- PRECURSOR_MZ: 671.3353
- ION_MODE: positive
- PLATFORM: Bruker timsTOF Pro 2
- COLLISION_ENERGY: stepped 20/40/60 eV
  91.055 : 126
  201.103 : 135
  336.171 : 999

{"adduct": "[2M+H]+", "formula": "C20H21N3O2", "smiles": "CC(C)c1ccc2nc(CC(=O)NCc3ccccc3)[nH]c(=O)c2c1"}
